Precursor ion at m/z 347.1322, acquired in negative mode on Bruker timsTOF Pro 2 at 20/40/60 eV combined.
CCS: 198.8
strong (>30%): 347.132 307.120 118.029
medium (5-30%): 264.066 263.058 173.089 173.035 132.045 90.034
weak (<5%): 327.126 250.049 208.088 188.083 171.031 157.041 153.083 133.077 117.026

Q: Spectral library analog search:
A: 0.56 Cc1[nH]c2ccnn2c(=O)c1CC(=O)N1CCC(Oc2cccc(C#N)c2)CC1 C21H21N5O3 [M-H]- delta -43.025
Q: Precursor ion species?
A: [M-H]-
Q: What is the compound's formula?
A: C17H18F2N4O2
Q: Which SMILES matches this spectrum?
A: CC(C)Cn1ncc(C(=O)NCc2nc3ccccc3o2)c1C(F)F
